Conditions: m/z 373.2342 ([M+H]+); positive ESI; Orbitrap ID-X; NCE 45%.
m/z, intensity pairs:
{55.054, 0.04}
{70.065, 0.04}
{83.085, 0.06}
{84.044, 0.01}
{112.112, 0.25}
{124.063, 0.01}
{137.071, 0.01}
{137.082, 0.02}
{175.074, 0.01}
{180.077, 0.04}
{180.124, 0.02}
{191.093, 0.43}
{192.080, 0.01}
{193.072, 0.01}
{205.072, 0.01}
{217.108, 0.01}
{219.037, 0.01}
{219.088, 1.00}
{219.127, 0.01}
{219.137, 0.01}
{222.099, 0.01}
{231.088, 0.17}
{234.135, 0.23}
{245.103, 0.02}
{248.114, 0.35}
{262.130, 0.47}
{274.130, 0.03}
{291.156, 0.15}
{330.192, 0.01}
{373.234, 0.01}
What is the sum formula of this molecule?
C19H28N6O2
Predicted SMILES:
O=C(Nc1cnc(N2CCNCC2)nc1)C1CC(=O)N(C2CCCCC2)C1
